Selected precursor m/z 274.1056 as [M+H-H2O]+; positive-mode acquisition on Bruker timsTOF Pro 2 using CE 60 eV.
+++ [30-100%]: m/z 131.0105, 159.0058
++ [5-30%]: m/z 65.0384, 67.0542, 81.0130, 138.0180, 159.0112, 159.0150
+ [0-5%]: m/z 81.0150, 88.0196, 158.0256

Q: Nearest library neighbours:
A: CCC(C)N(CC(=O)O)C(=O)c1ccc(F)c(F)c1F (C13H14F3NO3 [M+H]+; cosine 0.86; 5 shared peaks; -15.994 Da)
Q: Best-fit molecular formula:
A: C13H16F3NO3
Q: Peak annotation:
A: 159.0058 C7H2F3O+, 131.0105 C6H2F3+, 67.0542 C5H7+, 65.0384 C5H5+
Q: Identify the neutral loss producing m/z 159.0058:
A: C6H13NO
Q: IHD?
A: 5
Q: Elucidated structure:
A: COCC(C)(CCO)NC(=O)c1cc(F)c(F)cc1F
